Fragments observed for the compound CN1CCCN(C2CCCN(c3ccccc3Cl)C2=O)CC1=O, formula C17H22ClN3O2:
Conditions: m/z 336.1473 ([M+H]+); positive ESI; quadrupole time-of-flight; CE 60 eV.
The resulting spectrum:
70.066:6 82.066:27 84.082:15 96.082:9 111.000:13 130.066:12 138.011:53 140.027:17 143.074:16 144.082:8 145.088:8 178.043:58 180.058:100 193.066:8 208.053:7 221.084:10
